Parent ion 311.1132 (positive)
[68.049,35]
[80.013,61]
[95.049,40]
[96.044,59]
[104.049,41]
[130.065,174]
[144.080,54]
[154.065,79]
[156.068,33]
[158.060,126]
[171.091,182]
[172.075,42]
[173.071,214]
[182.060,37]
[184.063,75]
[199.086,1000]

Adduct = [M+H]+
Neutral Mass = 310.1066
Candidate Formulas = C11H23ClN4S2 (+2.1 ppm), C16H14N4O3 (-2.2 ppm), C8H16ClFN8O2 (-3.1 ppm), C10H19ClF4N2O2 (-3.9 ppm); 24 CHNOPSFCl formulas within 5 ppm
Formula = C16H14N4O3
Groups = amide; benzene ring
Smiles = CC(C(=O)Nc1ccon1)n1nc(-c2ccccc2)ccc1=O
Instrument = Orbitrap ID-X
Collision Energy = NCE 60%
